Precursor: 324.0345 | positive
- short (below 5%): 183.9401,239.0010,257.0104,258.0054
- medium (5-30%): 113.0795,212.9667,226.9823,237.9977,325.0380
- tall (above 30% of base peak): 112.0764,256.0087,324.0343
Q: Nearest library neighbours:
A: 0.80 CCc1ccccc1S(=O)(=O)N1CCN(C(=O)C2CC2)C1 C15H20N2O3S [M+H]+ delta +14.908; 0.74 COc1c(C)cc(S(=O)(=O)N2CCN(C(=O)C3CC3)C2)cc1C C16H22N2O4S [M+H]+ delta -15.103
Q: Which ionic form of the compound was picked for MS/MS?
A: [M+H]+
Q: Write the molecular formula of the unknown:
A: C13H14BrN3O2
Q: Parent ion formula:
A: C13H15BrN3O2+
Q: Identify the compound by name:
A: 3-bromo-2-(3-cyclopropanecarbonylimidazolidine-1-carbonyl)pyridine
Q: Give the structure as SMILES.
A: O=C(c1ncccc1Br)N1CCN(C(=O)C2CC2)C1
Q: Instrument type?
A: Bruker timsTOF Pro 2
Q: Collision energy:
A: 20 eV
Q: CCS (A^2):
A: 158.7
